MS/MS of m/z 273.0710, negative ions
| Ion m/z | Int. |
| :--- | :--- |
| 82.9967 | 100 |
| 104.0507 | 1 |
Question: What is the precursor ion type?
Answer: [M-H]-
Question: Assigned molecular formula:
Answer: C14H14N2O2S
Question: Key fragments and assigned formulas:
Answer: 82.9967 C4H3S-
Question: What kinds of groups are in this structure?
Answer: amide, benzene ring, thiophene
Question: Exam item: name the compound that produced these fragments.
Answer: N-{4-[(methylcarbamoyl)methyl]phenyl}thiophene-2-carboxamide
Question: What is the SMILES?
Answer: CNC(=O)Cc1ccc(NC(=O)c2cccs2)cc1
Question: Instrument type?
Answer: Bruker timsTOF Pro 2
Question: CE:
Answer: 60 eV
Question: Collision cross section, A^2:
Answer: 169.1
